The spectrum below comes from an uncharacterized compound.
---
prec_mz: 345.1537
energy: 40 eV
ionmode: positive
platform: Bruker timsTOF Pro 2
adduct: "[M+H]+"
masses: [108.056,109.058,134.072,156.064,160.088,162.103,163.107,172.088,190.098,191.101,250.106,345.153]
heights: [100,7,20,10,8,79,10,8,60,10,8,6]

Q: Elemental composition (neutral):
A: C15H19F3N4O2
Q: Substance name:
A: 1-[1-(pyrazin-2-yl)piperidine-4-carbonyl]-3-(trifluoromethyl)pyrrolidin-3-ol
Q: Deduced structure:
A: C1CC(C(=O)N2CCC(O)(C(F)(F)F)C2)CCN1c1cnccn1
